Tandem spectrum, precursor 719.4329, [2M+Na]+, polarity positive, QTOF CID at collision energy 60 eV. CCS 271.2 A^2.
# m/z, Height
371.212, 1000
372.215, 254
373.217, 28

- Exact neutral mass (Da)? 348.2213
- What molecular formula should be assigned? C20H29FN2O2
- Which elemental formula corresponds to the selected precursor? C40H58F2N4NaO4+
